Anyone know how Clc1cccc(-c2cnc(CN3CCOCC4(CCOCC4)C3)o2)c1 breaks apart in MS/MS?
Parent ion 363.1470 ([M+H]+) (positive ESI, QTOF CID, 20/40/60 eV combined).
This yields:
productMz = { 72.082,83.050,86.061,88.077,102.047,137.016,156.103,184.134,192.022,363.148 };
i = { 0.055,0.031,0.022,0.038,0.042,0.316,0.026,1.000,0.395,0.928 };
